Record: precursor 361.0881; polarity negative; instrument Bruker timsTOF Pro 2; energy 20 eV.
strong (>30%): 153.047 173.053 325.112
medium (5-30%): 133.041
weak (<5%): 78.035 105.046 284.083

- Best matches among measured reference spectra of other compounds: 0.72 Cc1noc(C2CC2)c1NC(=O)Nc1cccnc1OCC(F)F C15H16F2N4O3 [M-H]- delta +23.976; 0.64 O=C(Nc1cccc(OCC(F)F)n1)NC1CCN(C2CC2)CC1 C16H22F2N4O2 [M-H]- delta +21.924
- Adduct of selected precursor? [M+Cl]-
- If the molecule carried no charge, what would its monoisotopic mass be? 326.1190
- Formula: C14H16F2N4O3
- Major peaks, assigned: 325.112 C14H15F2N4O3-, 173.053 C7H7F2N2O-, 153.047 C7H6FN2O-, 133.041 C7H5N2O-
- Structure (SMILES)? N(C(=O)Nc1cccnc1OCC(F)F)c1c(C)noc1CC
- Compound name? 1-[2-(2,2-difluoroethoxy)pyridin-3-yl]-3-(5-ethyl-3-methyl-1,2-oxazol-4-yl)urea
